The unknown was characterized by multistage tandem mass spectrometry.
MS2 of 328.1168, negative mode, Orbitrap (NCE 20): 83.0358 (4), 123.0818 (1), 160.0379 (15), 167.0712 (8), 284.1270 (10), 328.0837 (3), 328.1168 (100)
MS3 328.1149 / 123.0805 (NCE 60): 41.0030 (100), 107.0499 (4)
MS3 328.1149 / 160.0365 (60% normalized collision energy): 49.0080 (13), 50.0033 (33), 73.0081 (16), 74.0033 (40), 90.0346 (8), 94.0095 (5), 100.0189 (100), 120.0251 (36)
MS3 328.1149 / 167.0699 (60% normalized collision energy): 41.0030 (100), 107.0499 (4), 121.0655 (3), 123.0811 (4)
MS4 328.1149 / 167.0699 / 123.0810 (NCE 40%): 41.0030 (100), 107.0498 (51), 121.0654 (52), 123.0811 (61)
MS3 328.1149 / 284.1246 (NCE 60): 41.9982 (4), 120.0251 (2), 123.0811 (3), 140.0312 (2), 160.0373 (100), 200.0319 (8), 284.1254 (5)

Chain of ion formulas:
C16H17F3NO3-, minus CO2 gives C15H17F3NO-
Anyone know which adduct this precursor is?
[M-H]-
What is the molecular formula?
C16H18F3NO3
Putative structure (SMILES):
O=C(O)CC1(CC(=O)Nc2ccc(C(F)(F)F)cc2)CCCC1
